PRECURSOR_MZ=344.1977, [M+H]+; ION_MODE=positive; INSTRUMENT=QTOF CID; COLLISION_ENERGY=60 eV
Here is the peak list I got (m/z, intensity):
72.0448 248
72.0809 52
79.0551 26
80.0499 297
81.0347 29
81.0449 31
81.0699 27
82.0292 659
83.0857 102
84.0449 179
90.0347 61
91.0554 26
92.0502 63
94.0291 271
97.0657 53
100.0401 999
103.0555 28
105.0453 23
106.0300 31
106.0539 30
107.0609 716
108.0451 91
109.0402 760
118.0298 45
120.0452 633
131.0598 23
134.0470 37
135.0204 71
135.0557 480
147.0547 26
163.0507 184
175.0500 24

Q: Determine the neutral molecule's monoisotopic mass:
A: 343.1896
Q: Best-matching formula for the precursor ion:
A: C19H26N3O3+
Q: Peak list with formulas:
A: 109.0402 C5H5N2O+, 107.0609 C6H7N2+, 82.0292 C4H4NO+
Q: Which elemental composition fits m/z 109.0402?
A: C5H5N2O+
Q: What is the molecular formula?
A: C19H25N3O3
Q: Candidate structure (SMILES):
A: O=C(CCc1nc(-c2ccoc2)no1)N(CC1CC1)C1CCCCC1
